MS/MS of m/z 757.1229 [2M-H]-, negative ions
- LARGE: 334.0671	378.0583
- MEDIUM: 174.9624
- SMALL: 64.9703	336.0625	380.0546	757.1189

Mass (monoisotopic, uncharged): 379.0645. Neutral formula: C18H18ClNO4S. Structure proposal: O=C(O)C1(c2ccccc2)CCN(S(=O)(=O)c2cccc(Cl)c2)CC1. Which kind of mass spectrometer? Bruker timsTOF Pro 2. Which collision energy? 20/40/60 eV combined. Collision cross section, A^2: 252.5.
